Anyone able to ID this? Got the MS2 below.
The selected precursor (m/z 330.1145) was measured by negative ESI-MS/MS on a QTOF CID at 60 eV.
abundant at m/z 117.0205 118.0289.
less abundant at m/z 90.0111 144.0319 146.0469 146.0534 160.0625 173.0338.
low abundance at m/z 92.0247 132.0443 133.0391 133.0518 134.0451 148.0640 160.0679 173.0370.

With [M-H]- as the ion type, we get M = 330.1145 + 1.0073 = 331.1218.
58 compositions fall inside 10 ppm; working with C14H17N7OS (+0.7 ppm; RDBE 10).
Going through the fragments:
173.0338 C7H3N5O-, loss of C7H13N2S
160.0625 C7H6N5-, loss of C7H10N2OS
146.0469 C6H4N5-, loss of C8H12N2OS
144.0319 C6H2N5-, loss of C8H14N2OS
117.0205 C5HN4-, loss of C9H15N3OS
The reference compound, Cc1nc(CN(C)C(=O)CN(C)c2ncnc3nc[nH]c23)cs1, has the formula C14H17N7OS.
